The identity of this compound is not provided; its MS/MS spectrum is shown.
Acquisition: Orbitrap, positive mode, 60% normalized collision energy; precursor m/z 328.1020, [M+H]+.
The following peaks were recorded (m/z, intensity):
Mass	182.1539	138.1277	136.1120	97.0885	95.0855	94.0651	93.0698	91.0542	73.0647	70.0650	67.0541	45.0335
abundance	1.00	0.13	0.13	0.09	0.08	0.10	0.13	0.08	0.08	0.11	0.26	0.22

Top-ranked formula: C14H22BrN3O. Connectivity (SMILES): CCOCCN1C2CCC1CC(n1cc(Br)cn1)C2.
